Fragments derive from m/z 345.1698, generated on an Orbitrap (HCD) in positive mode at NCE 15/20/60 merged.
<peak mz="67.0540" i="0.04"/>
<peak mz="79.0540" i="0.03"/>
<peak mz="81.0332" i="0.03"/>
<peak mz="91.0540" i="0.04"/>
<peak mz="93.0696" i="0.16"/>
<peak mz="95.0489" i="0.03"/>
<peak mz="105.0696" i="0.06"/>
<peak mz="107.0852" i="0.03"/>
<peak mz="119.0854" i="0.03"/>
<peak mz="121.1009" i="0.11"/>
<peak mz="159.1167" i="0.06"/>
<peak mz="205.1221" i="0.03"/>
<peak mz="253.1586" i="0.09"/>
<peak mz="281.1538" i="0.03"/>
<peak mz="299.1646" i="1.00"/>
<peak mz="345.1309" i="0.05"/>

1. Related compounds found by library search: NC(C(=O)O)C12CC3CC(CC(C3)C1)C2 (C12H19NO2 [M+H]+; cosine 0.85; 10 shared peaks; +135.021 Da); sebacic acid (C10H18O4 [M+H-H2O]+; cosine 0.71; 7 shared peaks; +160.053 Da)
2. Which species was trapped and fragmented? [M+H]+
3. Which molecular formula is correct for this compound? C20H24O5
4. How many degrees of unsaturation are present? 9
5. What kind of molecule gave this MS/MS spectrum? Delta valerolactones
6. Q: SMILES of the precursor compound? O=C1OC(c2ccoc2)CC12C(C)CCC1(C)C3(C)CCC21OC3=O
7. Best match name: Isochiliolide lactone
8. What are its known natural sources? Conyza schimperi, Conyza pyrrhopappa, Conyza aegyptiaca
